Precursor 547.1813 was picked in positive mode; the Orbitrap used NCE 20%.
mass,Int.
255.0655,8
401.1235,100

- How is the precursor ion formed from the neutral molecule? [M+H]+
- Based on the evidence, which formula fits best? C27H30O12
- Molecular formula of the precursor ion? C27H31O12+
- Which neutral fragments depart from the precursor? C6H10O4 (an anhydro-deoxyhexose) to 401.1235
- Count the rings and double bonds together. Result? 13
- Identify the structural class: Isoflavonoids / Isoflavonoid O-glycosides
- SMILES: c1cc(-c2coc3cc(OC4OC(C)C(O)C(O)C4O)ccc3c2=O)ccc1OC1OC(C)C(O)C(O)C1O
- The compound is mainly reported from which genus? Streptomyces
